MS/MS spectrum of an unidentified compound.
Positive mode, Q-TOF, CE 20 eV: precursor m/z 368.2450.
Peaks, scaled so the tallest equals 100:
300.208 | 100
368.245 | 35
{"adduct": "[M+H]+", "formula": "C21H29N5O", "smiles": "O=C(NCCn1ccnc1)N1CCC2(CCCN(Cc3ccccc3)C2)C1"}
